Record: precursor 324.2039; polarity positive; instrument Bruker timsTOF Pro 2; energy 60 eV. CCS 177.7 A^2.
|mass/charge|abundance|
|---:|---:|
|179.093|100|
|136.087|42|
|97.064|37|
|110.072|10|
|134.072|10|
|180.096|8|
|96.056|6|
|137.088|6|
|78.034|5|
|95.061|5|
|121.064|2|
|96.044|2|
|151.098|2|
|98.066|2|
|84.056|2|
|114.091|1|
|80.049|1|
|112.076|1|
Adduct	[M+H]+
Formula	C15H25N5O3
Groups	methoxy, urea, morpholine
Smiles	COCC1(C)CN(C(=O)NC2CCc3nc(C)nn3C2)CCO1
Name	2-(methoxymethyl)-2-methyl-N-{2-methyl-5H,6H,7H,8H-[1,2,4]triazolo[1,5-a]pyridin-6-yl}morpholine-4-carboxamide
